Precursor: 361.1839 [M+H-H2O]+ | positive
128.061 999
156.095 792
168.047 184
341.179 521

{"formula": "C19H24F2N4O2", "fragments": "341.179 C19H22FN4O+, 128.061 C5H7FN3+", "smiles": "Cc1cccc(CC2(O)CCN(C(=O)Nc3cnn(C)c3C(F)F)CC2)c1", "instrument": "Bruker timsTOF Pro 2", "collision_energy": "20/40/60 eV combined", "ccs": "195.1"}
